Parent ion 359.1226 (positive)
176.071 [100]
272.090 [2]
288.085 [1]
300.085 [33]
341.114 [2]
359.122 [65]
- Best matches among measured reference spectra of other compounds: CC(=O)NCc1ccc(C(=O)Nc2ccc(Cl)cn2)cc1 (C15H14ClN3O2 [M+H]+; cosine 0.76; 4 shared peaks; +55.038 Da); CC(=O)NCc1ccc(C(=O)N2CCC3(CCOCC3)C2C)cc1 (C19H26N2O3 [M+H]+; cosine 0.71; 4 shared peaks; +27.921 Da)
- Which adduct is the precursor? [M+H]+
- MONOISOTOPIC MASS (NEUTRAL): 358.1140
- Which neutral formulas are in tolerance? C16H17F3N2O4 (+3.6 ppm), C22H18N2OS (+3.7 ppm), C12H16F2N8OS (+4.9 ppm), C11H24ClFN6S2 (-6.5 ppm), C11H16ClFN10O (-7.8 ppm); 99 CHNOPSFCl formulas within 10 ppm
- Formula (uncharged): C16H17F3N2O4
- Composition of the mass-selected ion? C16H18F3N2O4+
- Fragment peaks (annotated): 300.085 C14H13F3NO3+, 176.071 C10H10NO2+
- From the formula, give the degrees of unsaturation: 8
- Please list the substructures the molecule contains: carboxylic acid; amide; benzene ring; pyrrolidine; trifluoromethyl
- Elucidated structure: CC(=O)NCc1ccc(C(=O)N2CC(C(=O)O)C(C(F)(F)F)C2)cc1
- Instrument: Bruker timsTOF Pro 2
- CE: 20 eV
- Collision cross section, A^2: 180.8
